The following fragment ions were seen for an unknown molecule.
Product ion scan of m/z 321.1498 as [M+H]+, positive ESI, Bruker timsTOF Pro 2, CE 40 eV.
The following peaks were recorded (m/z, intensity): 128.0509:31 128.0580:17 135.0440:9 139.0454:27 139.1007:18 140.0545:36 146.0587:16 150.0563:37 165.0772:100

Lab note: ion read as [M+H]+, so M = 321.1498 - 1.0073 = 320.1425 Da.
We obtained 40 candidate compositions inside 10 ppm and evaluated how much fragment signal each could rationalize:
C11H21FN6O2S -1.7 ppm, 95%
C14H20N6OS +1.9 ppm, 100%
C12H25N4O2PS -3.3 ppm, 84%
Fragments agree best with C14H20N6OS, which has 8 rings plus double bonds and a +1.9 ppm error.
Product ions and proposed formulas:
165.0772 C7H9N4O+, loss of C7H12N2S
140.0545 C7H10NS+, loss of C7H11N5O
139.0454 C7H9NS+, loss of C7H12N5O
Which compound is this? 1-[2-(dimethylamino)pyrimidin-5-yl]-3-[2-(4-methyl-1,3-thiazol-2-yl)propyl]urea, C14H20N6OS, SMILES Cc1csc(C(C)CNC(=O)Nc2cnc(N(C)C)nc2)n1.
